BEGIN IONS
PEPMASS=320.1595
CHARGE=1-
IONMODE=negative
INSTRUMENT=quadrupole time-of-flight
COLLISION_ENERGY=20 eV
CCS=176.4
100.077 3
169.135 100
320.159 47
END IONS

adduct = [M-H]-
formula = C14H22F3N3O2
smiles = CC(C)(C)C(=O)N1CCN(C(=O)NC2(C(F)(F)F)CC2)CC1
